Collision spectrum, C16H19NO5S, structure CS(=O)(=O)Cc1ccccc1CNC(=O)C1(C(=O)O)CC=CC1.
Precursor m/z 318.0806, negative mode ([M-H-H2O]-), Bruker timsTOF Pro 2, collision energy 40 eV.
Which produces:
Strong (over 30%): 184.044
Medium (5 to 30%): 64.971	168.024	170.028
Weak (up to 5%): 63.962	104.062	120.082
Ion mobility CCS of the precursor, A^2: 172.3
